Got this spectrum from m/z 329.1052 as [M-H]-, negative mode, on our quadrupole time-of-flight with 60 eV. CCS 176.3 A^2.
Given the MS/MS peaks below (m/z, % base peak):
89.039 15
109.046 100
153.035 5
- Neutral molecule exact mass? 330.1128
- Formula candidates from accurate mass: C16H15FN4O3 (-1.0 ppm), C13H21F3O4S (+3.7 ppm), C11H18N6O4S (+4.4 ppm), C14H20FN2O4P (-6.0 ppm), C12H11FN10O (+7.1 ppm); 65 CHNOPSFCl formulas within 10 ppm
- Anyone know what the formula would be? C16H15FN4O3
- What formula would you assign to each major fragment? 153.035 C8H6FO2-, 109.046 C7H6F-, 89.039 C7H5-
- Inferred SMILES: Cc1cc(F)ccc1C(=O)OCCc1c(C)[nH]c2ncnn2c1=O
